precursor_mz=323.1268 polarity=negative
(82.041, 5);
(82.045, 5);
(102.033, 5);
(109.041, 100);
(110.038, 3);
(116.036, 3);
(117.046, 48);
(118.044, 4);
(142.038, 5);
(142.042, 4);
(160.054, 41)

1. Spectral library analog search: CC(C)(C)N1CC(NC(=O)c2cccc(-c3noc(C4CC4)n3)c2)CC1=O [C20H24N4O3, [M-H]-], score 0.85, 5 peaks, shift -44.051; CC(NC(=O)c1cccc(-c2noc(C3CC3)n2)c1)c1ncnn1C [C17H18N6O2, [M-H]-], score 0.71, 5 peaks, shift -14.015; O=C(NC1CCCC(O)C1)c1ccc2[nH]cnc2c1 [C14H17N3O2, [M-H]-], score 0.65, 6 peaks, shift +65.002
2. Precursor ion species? [M-H]-
3. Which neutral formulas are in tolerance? C16H16N6O2 (+1.9 ppm), C15H21ClN4O2 (-3.8 ppm), C10H18F2N6O4 (-5.2 ppm), C20H20O4 (-6.4 ppm), C18H25ClOS (+8.1 ppm); 52 CHNOPSFCl formulas within 10 ppm
4. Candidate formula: C16H16N6O2
5. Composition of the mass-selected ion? C16H15N6O2-
6. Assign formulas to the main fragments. 142.042 C8H4N3-, 117.046 C7H5N2-, 109.041 C5H5N2O-, 102.033 C7H4N-, 82.041 C3H4N3-
7. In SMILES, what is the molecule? Cc1nc(CNC(=O)c2cccc(-c3noc(C4CC4)n3)c2)n[nH]1
8. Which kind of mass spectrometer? Bruker timsTOF Pro 2
9. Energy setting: 60 eV
10. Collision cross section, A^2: 188.4
